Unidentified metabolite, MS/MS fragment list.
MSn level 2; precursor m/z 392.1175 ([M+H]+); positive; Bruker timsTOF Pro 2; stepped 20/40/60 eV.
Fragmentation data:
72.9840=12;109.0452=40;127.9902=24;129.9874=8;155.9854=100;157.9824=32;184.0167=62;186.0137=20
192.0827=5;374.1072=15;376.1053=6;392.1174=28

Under [M+H]+, neutral M equals 392.1175 - 1.0073 = 391.1102 Da.
140 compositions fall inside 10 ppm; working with C19H19ClFN3O3 (+0.8 ppm; RDBE 11).
Observed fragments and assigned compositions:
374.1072 C19H18ClFN3O2+, loss of water (H2O)
192.0827 C11H11FNO+, loss of C8H9ClN2O2
127.9902 C5H3ClNO+, loss of C14H17FN2O2
109.0452 C7H6F+, loss of C12H14ClN3O3; fluorobenzyl
Result: 5-chloro-6-ethoxy-N-{1-[(4-fluorophenyl)methyl]-2-oxopyrrolidin-3-yl}pyridine-3-carboxamide | C19H19ClFN3O3 | CCOc1ncc(C(=O)NC2CCN(Cc3ccc(F)cc3)C2=O)cc1Cl
